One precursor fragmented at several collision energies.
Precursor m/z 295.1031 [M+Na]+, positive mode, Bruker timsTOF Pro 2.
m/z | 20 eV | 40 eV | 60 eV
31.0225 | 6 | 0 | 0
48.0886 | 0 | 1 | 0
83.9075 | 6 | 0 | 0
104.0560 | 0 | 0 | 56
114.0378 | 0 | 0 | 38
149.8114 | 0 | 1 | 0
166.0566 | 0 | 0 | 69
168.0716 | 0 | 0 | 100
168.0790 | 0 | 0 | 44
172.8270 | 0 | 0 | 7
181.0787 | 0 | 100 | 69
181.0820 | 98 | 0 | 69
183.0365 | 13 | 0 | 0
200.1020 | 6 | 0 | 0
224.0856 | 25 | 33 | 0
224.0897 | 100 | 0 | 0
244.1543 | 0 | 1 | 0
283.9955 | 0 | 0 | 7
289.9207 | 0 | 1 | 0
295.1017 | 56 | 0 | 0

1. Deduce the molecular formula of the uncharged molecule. C13H15F3N2O
2. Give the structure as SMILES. CC1CCNCC1NC(=O)c1c(F)cc(F)cc1F
